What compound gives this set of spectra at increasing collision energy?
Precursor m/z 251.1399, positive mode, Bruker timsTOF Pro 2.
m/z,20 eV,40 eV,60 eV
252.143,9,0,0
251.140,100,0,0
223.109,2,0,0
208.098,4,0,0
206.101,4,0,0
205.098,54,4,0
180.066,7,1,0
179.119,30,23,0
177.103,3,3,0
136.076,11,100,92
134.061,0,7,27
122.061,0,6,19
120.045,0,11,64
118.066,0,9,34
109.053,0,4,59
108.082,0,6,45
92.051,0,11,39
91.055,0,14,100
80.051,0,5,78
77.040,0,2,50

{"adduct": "[M+H]+", "fragments": "205.098 C11H13N2O2+, 179.119 C10H15N2O+, 136.076 C8H10NO+, 134.061 C8H8NO+, 122.061 C7H8NO+, 120.045 C7H6NO+, 118.066 C8H8N+, 109.053 C6H7NO+", "formula": "C13H18N2O3", "smiles": "CCOC(=O)N1CCN(c2ccccc2O)CC1"}
